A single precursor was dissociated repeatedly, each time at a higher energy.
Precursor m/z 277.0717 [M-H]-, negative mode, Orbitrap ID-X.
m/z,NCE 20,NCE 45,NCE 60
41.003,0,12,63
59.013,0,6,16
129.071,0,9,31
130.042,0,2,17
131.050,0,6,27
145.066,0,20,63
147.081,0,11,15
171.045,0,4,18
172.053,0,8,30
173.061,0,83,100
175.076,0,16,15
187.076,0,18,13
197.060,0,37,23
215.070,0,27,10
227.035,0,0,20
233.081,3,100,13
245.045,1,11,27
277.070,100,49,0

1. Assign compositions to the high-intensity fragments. 245.045 C13H9O5-, 233.081 C13H13O4-, 227.035 C13H7O4-, 215.070 C13H11O3-, 197.060 C13H9O2-, 187.076 C12H11O2-, 175.076 C11H11O2-, 173.061 C11H9O2-
2. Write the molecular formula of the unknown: C14H14O6
3. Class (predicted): Benzoic acids and derivatives
4. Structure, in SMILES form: CC12CC(O)C(O)C=C1c1cc(O)cc(O)c1C(=O)O2
5. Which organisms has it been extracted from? Alternaria alternata
